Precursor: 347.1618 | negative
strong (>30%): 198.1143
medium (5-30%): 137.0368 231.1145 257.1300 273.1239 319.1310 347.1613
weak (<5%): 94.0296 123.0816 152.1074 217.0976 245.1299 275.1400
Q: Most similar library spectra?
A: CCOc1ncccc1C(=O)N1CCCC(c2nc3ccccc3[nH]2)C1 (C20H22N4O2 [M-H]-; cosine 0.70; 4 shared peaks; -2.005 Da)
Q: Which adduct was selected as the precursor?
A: [M-H]-
Q: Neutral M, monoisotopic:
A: 348.1685
Q: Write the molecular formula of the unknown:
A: C18H24N2O5
Q: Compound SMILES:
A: CCOc1cccnc1C(=O)N1CCC(C2CCC(C(=O)O)O2)CC1
Q: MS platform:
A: Bruker timsTOF Pro 2
Q: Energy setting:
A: 40 eV
Q: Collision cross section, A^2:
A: 181.8
